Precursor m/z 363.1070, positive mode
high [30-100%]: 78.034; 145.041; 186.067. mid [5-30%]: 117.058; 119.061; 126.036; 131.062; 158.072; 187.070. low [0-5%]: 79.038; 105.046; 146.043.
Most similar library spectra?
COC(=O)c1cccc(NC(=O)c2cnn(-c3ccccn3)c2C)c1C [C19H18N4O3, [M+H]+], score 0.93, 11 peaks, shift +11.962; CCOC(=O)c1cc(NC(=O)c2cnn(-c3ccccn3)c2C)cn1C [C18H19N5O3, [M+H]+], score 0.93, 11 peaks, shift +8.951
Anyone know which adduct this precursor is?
[M+H]+
Formula:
C17H13F3N4O2
Ion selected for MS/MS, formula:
C17H14F3N4O2+
Groups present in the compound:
amide; benzene ring; pyridine; pyrazole; aryl fluoride
Resolved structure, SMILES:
Cc1c(C(=O)Nc2ccc(OC(F)F)c(F)c2)cnn1-c1ccccn1
Best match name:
N-[4-(difluoromethoxy)-3-fluorophenyl]-5-methyl-1-(pyridin-2-yl)-1H-pyrazole-4-carboxamide
Which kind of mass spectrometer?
Bruker timsTOF Pro 2
CE:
60 eV
CCS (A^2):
186.5
